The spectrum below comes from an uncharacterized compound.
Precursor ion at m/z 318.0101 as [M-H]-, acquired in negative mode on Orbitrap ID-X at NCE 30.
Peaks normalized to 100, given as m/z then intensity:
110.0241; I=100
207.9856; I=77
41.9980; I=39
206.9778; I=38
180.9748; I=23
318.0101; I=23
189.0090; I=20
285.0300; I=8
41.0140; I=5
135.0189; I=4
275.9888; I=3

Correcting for [M-H]-, the parent compound comes out at 318.0101 + 1.0073 = 319.0174 Da.
formula_candidates=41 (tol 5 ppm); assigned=C14H10ClN3O2S; error=-2.7 ppm; rdbe=11
Taking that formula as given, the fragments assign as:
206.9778 C9H4ClN2S-, loss of C5H5NO2
110.0241 C5H4NO2-, loss of C9H5ClN2S
41.9980 CNO-, loss of C13H9ClN2OS; cyanate
41.0140 CHN2-, loss of C13H8ClNO2S
Output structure O=C(NNc1nc(-c2ccc(Cl)cc2)cs1)c1ccco1, formula C14H10ClN3O2S.
